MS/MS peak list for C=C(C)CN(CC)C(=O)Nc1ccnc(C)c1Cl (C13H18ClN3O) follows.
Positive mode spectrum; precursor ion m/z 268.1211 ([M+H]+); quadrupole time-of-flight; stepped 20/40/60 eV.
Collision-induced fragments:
strong (>30%): 169.0172
medium (5-30%): 268.1220 126.0919 100.1123 143.0379 98.0606
weak (<5%): 144.0217 105.0452
